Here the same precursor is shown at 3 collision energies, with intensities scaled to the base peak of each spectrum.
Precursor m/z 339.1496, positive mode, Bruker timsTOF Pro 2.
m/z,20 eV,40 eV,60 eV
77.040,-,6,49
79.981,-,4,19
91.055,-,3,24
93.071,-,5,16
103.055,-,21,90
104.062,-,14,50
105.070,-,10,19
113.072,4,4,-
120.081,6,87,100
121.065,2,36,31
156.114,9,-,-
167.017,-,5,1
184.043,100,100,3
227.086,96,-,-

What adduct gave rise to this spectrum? [M+H]+
What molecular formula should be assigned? C15H22N4O3S
Identify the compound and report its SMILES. C(CC)c1noc(CN(C)C(C)c2ccc(S(N)(=O)=O)cc2)n1
